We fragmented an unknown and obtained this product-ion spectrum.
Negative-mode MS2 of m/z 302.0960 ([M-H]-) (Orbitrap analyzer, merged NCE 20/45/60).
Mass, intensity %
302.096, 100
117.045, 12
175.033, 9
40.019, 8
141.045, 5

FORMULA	C15H17N3O2S
SMILES	c1cccc(Nc2nc(C(=O)NCC3CCCO3)cs2)c1
